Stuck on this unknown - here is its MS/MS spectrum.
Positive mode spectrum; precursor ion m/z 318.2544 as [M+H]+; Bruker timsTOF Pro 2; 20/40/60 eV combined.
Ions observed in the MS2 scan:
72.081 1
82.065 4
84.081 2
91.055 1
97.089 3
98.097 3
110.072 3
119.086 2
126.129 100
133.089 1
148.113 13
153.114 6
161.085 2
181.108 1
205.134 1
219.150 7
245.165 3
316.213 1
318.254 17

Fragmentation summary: 219.150 C13H19N2O+; 148.113 C10H14N+; 126.129 C8H16N+
For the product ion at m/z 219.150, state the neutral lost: C6H13N
Elemental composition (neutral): C19H31N3O
Connectivity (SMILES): CCN1CCC(CNc2ccc(C(=O)N(CC)CC)cc2)CC1
Putative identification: N,N-diethyl-4-{[(1-ethylpiperidin-4-yl)methyl]amino}benzamide
